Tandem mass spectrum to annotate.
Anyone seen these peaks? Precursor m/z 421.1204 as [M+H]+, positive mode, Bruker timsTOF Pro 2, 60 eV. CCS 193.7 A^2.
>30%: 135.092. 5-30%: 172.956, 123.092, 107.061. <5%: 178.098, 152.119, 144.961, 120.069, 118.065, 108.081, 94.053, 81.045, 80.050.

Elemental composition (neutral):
C20H22Cl2N4O2
Candidate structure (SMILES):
O=C(NCc1cnc2n1CCCC2)C1CCCN1C(=O)c1cc(Cl)cc(Cl)c1
